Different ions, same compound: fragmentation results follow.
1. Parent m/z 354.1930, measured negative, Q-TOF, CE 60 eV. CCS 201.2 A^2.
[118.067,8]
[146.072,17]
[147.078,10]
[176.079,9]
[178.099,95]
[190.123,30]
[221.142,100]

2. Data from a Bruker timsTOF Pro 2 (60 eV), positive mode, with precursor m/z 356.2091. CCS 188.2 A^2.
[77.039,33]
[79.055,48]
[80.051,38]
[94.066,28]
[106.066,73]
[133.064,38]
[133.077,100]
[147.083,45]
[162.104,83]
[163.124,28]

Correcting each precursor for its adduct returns 355.2003 from 354.1930 as [M-H]-, 355.2018 from 356.2091 as [M+H]+.
1. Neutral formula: C19H25N5O2
2. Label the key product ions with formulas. from the [M-H]- precursor, 221.142 C11H17N4O-; 178.099 C9H12N3O-; 147.078 C8H9N3-; 146.072 C8H8N3-; 118.067 C8H8N-
3. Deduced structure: COCc1n[nH]c(C2CN(C(=O)c3[nH]ccc3C3CC3)CC2C2CC2)n1
